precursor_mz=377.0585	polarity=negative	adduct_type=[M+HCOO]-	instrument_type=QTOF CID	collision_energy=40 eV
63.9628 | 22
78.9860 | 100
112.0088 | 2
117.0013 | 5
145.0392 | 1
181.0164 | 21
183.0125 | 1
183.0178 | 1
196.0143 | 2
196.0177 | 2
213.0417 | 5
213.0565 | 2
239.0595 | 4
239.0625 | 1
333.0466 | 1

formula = C13H17ClN2O4S
smiles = COc1ccc(Cl)cc1CNC(=O)NC1CCS(=O)(=O)C1
name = 1-[(5-chloro-2-methoxyphenyl)methyl]-3-(1,1-dioxo-1lambda6-thiolan-3-yl)urea
